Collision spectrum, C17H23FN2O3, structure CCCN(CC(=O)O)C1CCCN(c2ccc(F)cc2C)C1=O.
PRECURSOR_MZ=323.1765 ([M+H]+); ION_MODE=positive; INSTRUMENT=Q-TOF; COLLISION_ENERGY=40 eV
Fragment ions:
82.065;31% [C5H8N+] / 112.112;12% [C7H14N+]
170.118;32% [C9H16NO2+] / 176.087;50% [C11H11FN+]
178.103;100% [C11H13FN+] / 235.124;14% [C13H16FN2O+]
247.161;12% [C15H20FN2+] / 277.170;14% [C16H22FN2O+]
Collision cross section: 175.7
